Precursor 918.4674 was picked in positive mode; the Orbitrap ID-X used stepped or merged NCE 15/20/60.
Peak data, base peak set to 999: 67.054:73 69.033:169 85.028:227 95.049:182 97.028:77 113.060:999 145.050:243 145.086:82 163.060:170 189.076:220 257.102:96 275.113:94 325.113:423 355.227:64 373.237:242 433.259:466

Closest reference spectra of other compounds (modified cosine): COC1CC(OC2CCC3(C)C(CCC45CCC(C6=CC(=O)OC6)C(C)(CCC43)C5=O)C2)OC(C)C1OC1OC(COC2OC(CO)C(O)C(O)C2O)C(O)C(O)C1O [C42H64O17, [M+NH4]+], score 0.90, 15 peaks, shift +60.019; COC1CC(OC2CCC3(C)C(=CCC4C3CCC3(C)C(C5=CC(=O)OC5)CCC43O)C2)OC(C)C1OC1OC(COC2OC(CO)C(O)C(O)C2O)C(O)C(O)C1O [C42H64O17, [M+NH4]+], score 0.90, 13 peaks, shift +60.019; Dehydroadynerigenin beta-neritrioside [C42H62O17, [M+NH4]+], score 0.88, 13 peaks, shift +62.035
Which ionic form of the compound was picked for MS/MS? [M+NH4]+
Predicted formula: C44H68O19
Identify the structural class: Steroid lactones
Which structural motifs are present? ester, lactone, alcohol, methoxy, glycoside, steroid-type tetracycle
Name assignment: challenge-055
Candidate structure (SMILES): COC1CC(OC2CCC3(C)C(CCC4C3CCC3(C)C(C5=CC(=O)OC5)C(OC(C)=O)CC43O)C2)OC(C)C1OC1OC(COC2OC(CO)C(O)C(O)C2O)C(O)C(O)C1O
Where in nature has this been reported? Nerium oleander
